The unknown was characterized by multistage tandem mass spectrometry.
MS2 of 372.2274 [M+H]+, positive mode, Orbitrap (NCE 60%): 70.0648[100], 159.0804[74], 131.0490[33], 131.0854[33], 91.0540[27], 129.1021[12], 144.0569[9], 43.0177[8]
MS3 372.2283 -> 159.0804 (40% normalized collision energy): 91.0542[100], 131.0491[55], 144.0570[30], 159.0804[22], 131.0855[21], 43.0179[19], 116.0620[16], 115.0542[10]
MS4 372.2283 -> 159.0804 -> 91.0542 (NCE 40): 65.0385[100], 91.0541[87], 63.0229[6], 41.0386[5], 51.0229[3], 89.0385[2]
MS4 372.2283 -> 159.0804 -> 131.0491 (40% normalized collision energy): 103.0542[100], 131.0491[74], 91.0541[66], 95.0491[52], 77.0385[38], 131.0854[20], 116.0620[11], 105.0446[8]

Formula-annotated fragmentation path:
C21H30N3O3+ -(C10H19N3O2)-> C11H11O+ -(C4H4O)-> C7H7+
C21H30N3O3+ -(C10H19N3O2)-> C11H11O+ -(C2H4)-> C9H7O+
1. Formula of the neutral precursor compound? C21H29N3O3
2. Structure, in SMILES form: CCc1oc2ccccc2c1CN(C)C(=O)C1CCCN1C(=O)NC(C)C
